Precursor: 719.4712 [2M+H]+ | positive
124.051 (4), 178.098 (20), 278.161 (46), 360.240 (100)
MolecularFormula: C19H29N5O2
Putative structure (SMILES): O=C1NCCCN1C1CCN(c2cncc(OC3CCCCC3)n2)CC1
Instrument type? Bruker timsTOF Pro 2
Collision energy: stepped 20/40/60 eV
Collision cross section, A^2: 277.4
